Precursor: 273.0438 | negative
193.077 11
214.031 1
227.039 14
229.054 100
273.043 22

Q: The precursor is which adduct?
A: [M-H]-
Q: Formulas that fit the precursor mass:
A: C14H11ClN2O2 (+0.6 ppm), C13H11N2O3P (+1.3 ppm), C7H8ClFN8O (+6.3 ppm); 45 CHNOPSFCl formulas within 10 ppm
Q: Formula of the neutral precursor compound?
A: C14H11ClN2O2
Q: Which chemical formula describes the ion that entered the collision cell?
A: C14H10ClN2O2-
Q: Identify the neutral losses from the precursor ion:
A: CO2 (carbon dioxide) to 229.054; CH2O2 (formic acid (or H2O + CO)) to 227.039
Q: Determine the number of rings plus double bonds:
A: 10
Q: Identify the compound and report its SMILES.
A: CC(=Cc1ccc(C(=O)O)cc1Cl)c1cnccn1
Q: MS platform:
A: Bruker timsTOF Pro 2
Q: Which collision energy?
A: 20 eV
Q: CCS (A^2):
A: 169.7
